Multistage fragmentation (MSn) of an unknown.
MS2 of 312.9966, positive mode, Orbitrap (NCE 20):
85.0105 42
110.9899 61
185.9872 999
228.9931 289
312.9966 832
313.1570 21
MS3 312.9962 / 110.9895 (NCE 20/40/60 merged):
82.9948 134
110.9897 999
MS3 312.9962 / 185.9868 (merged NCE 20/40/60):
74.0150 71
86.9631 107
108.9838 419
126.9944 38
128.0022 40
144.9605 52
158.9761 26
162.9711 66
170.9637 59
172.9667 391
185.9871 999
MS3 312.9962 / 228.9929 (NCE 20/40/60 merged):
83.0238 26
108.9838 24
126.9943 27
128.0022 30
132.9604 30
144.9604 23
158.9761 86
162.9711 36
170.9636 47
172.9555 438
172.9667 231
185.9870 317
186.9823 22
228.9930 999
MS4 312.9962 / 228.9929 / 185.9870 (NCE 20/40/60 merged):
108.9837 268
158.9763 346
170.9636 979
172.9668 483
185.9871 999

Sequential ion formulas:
C13H11Cl2N2OS+, minus C8H8Cl2N2 gives C5H3OS+
C13H11Cl2N2OS+, minus C5H5NOS gives C8H6Cl2N+
C13H11Cl2N2OS+, minus C4H4S gives C9H7Cl2N2O+, minus CHNO gives C8H6Cl2N+
Question: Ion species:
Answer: [M+H]+
Question: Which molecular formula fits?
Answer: C13H10Cl2N2OS
Question: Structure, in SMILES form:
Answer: CC(=NNC(=O)c1cccs1)c1cc(Cl)ccc1Cl
